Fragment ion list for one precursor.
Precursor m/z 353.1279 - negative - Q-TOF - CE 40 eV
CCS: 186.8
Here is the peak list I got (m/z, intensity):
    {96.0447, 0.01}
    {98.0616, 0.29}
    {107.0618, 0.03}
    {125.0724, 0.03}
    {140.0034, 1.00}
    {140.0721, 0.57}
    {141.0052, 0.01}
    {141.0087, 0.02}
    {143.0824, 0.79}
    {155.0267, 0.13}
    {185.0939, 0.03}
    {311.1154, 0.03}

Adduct [M-H]- -> M = 353.1279 + 1.0073 = 354.1352 Da
Considering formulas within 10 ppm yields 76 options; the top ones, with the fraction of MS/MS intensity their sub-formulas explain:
C17H23ClN2O4 +1.5 ppm, 99%
C16H23N2O5P +2.0 ppm, 100%
C15H22N4O4S -2.8 ppm, 100%
C15H19FN4O5 +3.5 ppm, 100%
C16H23N2O5P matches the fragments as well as C17H23ClN2O4; still, the formula is C17H23ClN2O4 (+1.5 ppm, RDBE 7).
Fragment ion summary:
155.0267 C8H8ClO-, loss of C9H14N2O3
143.0824 C6H11N2O2-, loss of C11H11ClO2
140.0721 C7H10NO2-, loss of C10H12ClNO2
140.0034 C7H5ClO-, loss of C10H17N2O3
98.0616 C5H8NO-, loss of C12H14ClNO3
Candidate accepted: COc1ccc(CCNC(=O)C2(O)CCCN(C(C)=O)C2)c(Cl)c1, C17H23ClN2O4.
